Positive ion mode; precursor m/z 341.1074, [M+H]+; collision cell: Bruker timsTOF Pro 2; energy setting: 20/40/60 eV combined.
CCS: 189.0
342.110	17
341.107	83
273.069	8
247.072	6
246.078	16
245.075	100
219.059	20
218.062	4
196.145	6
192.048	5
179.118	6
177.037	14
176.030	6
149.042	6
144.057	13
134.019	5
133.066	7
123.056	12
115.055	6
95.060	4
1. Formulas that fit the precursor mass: C12H20O11 (-1.3 ppm), C17H16N4O2S (+2.1 ppm), C13H22Cl2F4O (+5.1 ppm), C11H19Cl2FN6O (+5.8 ppm); 89 CHNOPSFCl formulas within 10 ppm
2. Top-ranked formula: C17H16N4O2S
3. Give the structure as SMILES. CC(C(=O)Nc1nc(-c2ccc3c(c2)CCO3)cs1)n1ccnc1
